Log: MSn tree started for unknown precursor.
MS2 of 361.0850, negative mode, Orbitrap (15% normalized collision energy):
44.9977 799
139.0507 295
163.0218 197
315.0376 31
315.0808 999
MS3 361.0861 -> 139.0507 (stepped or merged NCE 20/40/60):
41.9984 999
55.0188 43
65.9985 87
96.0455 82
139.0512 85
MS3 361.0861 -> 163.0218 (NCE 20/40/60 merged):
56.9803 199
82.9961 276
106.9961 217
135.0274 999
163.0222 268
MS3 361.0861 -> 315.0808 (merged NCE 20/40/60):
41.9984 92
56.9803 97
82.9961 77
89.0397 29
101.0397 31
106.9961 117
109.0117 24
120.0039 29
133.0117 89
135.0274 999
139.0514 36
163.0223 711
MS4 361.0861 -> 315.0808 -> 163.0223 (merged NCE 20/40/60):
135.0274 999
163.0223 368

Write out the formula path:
C17H17N2O5S- -(C11H10O3S)-> C6H7N2O2-
C17H17N2O5S- -(C8H10N2O4)-> C9H7OS-
C17H17N2O5S- -(CH2O2)-> C16H15N2O3S- -(C7H8N2O2)-> C9H7OS-
1. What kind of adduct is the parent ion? [M+HCOO]-
2. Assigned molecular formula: C16H16N2O3S
3. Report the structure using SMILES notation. Cc1noc(C)c1C(=O)NCC(c1ccco1)c1cccs1
